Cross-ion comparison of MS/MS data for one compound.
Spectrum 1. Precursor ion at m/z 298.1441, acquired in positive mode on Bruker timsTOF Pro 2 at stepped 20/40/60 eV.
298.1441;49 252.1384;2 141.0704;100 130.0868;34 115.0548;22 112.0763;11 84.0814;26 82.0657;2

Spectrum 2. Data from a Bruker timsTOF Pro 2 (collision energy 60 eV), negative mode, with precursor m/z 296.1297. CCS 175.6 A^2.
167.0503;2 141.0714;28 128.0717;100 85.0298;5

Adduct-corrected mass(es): 297.1368 from 298.1441 as [M+H]+, 297.1370 from 296.1297 as [M-H]-.
{"formula": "C18H19NO3", "fragments": "from the [M+H]+ precursor, 141.0704 C11H9+; 130.0868 C6H12NO2+; 112.0763 C6H10NO+; 84.0814 C5H10N+", "smiles": "CC1(C(=O)O)CCN(C(=O)Cc2cccc3ccccc23)C1"}
